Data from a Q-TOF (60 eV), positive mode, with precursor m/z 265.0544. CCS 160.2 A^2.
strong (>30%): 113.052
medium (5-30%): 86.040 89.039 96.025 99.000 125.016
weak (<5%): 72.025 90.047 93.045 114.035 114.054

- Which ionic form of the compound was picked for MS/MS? [M+H]+
- Composition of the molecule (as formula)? C13H10ClFN2O
- What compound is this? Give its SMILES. O=C(Cc1cccc(Cl)c1)Nc1ccncc1F
- Best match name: 2-(3-chlorophenyl)-N-(3-fluoropyridin-4-yl)acetamide
